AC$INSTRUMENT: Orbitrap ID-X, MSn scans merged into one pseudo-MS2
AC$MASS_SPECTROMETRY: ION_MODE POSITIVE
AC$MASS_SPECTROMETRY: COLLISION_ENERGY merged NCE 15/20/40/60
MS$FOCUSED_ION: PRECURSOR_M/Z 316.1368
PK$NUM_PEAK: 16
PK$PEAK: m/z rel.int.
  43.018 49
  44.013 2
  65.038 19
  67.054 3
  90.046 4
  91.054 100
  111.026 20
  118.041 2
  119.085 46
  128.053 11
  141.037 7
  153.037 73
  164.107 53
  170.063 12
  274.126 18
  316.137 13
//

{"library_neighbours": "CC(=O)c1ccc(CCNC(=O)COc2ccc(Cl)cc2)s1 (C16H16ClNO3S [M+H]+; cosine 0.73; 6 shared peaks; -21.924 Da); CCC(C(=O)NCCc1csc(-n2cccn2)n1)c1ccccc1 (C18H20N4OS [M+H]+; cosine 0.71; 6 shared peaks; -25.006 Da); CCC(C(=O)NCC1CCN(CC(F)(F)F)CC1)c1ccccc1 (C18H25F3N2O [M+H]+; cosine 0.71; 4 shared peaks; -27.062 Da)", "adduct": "[M+H]+", "candidate_formulas": "C10H23ClFN5OS (-0.2 ppm), C18H21NO2S (+0.7 ppm), C13H24F3NS2 (-2.2 ppm), C12H27Cl2N3S (-2.4 ppm), C12H24Cl2FN3O (+4.7 ppm); 18 CHNOPSFCl formulas within 5 ppm", "formula": "C18H21NO2S", "fragments": "274.126 C16H20NOS+; 170.063 C8H12NOS+; 164.107 C10H14NO+; 153.037 C8H9OS+; 119.085 C9H11+; 111.026 C6H7S+; 91.054 C7H7+; 43.018 C2H3O+", "groups": "amide, ketone, benzene ring, thiophene", "smiles": "CCC(C(=O)NCCc1ccc(C(C)=O)s1)c1ccccc1"}
